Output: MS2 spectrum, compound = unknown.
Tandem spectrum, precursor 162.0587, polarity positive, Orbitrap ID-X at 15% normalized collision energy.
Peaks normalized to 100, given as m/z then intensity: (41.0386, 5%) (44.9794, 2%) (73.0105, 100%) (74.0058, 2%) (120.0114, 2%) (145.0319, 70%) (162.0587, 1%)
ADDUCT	[M+H]+
FORMULA	C6H11NO2S
SMILES	C=CCSCC(N)C(=O)O
NAME	S-allyl-L-cysteine
